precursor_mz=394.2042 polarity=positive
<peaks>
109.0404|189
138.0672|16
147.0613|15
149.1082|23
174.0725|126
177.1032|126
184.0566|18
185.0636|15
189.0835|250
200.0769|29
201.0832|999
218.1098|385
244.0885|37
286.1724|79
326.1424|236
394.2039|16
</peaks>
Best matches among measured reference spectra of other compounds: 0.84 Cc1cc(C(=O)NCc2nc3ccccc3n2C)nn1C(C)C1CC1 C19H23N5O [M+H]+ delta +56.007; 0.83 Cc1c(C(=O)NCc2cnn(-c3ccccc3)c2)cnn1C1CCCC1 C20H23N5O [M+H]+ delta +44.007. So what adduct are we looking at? [M+H]+. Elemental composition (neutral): C22H24FN5O. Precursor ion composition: C22H25FN5O+. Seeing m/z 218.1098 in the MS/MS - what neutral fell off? C10H12N2O. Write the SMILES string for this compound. Cc1cc(C(=O)N2CCc3c(ncn3-c3ccc(F)cc3)C2)nn1C(C)C1CC1. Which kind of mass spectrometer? Bruker timsTOF Pro 2. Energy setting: 40 eV. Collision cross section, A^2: 202.4.
